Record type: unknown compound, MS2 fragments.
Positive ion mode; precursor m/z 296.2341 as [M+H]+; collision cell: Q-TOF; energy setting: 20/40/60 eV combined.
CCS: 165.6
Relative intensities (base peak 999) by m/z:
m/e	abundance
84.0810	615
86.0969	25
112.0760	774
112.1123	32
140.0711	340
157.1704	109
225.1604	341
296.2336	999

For [M+H]+ the neutral molecule weighs 296.2341 - 1.0073 = 295.2268.
How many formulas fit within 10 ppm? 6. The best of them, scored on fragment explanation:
C9H29N9S +0.5 ppm, 65%
C16H29N3O2 +2.9 ppm, 100%
C11H30ClN7 +5.8 ppm, 21%
C9H26FN9O +8.1 ppm, 35%
C11H27F2N7 -9.4 ppm, 35%
Fragment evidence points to C16H29N3O2; deviation +2.9 ppm, 4 rings plus double bonds.
Sub-formulas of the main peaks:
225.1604 C12H21N2O2+, loss of pyrrolidine (C4H9N)
157.1704 C9H21N2+, loss of C7H9NO2
140.0711 C7H10NO2+, loss of C9H20N2
112.1123 C7H14N+, loss of C9H16N2O2
112.0760 C6H10NO+, loss of C10H20N2O
84.0810 C5H10N+, loss of C11H20N2O2; tetrahydropyridinium (piperidine type)
Assign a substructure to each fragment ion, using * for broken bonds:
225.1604 *CCCN(CC)C(=O)CN1CCCCC1=O
157.1704 *N(CC)CCCN1CCCC1
140.0711 *C(=O)CN1CCCCC1=O
112.1123 *CCCN1CCCC1
Compound: CCN(CCCN1CCCC1)C(=O)CN1CCCCC1=O; Formula: C16H29N3O2
